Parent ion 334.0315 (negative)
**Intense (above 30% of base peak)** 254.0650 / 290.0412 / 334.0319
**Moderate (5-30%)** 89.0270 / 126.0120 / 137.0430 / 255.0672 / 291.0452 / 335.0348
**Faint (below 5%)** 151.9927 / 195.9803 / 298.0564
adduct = [M-H]-
neutral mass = 335.0383
formula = C16H14ClNO3S
fragments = 290.0412 C15H13ClNOS-, 254.0650 C15H12NOS-, 137.0430 C8H9S-, 126.0120 C6H5ClN-, 89.0270 C6H3N-
neutral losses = CO2 (carbon dioxide) to 290.0412
rdbe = 10
name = 4-chloro-3-(4,5,6,7-tetrahydro-1-benzothiophene-2-amido)benzoic acid
smiles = O=C(O)c1ccc(Cl)c(NC(=O)c2cc3c(s2)CCCC3)c1
instrument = Bruker timsTOF Pro 2
collision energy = 20/40/60 eV combined
ccs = 179.4
